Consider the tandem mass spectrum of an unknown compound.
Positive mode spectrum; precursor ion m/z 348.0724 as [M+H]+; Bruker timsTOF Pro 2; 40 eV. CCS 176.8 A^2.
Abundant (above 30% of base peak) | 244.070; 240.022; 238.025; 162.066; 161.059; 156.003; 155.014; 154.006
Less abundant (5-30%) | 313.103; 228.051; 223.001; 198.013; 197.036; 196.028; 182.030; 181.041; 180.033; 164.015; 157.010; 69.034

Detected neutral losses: Cl (a chlorine radical) to 313.103
Neutral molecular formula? C14H13ClF3N3O2
Output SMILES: FC(F)(F)COc1cc(Cl)ccc1NCc1noc(C2CC2)n1
